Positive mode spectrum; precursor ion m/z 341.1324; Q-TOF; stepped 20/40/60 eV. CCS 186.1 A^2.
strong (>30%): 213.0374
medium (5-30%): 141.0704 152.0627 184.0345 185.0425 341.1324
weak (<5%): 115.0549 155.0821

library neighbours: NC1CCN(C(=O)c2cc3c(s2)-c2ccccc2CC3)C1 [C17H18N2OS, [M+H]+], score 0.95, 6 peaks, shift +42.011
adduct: [M+H]+
neutral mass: 340.1245
candidate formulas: C14H23F3N2S2 (-1.0 ppm), C19H20N2O2S (+1.7 ppm), C17H22FO4P (+3.4 ppm), C13H22F2N2O4S (-5.0 ppm), C15H16N8S (+9.6 ppm); 69 CHNOPSFCl formulas within 10 ppm
formula: C19H20N2O2S
fragments: 213.0374 C13H9OS+; 185.0425 C12H9S+; 184.0345 C12H8S+
groups: amide, benzene ring, thiophene
smiles: CCNC(=O)C1CN(C(=O)c2cc3c(s2)-c2ccccc2CC3)C1
